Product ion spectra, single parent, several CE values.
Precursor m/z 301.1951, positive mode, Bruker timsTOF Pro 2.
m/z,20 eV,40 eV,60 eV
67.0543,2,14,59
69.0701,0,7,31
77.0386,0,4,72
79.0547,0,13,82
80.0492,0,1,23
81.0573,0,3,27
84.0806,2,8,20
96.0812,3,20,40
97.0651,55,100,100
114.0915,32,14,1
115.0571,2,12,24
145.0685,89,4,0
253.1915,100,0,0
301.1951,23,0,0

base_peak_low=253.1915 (C14H25N2O2+); base_peak_high=97.0651 (C6H9O+)
{"adduct": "[M+H]+", "formula": "C15H28N2O2S", "smiles": "CSC1(CNC(=O)NCC2(C)CCCC2)CCOCC1"}
